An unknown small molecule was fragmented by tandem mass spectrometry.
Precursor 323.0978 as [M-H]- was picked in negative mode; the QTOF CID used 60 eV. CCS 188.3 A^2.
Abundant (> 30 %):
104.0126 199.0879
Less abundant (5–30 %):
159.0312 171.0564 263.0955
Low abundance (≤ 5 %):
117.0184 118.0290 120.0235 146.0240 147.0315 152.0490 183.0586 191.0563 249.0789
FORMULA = C17H16N4OS
SMILES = N#Cc1c(NC(=O)c2ccc3c(c2)CCCC3)nc2n1CCS2
NAME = N-{5-cyano-2H,3H-imidazo[2,1-b][1,3]thiazol-6-yl}-5,6,7,8-tetrahydronaphthalene-2-carboxamide
